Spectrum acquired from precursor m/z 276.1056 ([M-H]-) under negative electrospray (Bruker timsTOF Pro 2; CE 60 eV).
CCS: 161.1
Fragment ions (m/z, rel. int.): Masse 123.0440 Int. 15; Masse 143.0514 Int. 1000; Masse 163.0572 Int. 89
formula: C12H17F2NO4
fragments: 163.0572 C7H9F2O2-
groups: carboxylic acid, amide, morpholine
smiles: O=C(O)C1COCCN1C(=O)C1CCC(F)(F)CC1
